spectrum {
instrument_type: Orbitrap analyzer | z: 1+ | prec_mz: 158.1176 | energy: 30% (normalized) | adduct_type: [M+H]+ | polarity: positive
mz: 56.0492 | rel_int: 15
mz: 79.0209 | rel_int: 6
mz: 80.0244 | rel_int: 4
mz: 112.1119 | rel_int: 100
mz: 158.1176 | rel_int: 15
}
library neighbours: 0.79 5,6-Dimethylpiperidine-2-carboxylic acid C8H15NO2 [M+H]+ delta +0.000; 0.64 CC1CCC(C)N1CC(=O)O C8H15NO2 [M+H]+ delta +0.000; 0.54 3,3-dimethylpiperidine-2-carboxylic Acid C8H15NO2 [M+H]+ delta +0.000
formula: C8H15NO2
smiles: CC1(C)CCNC(C(=O)O)C1
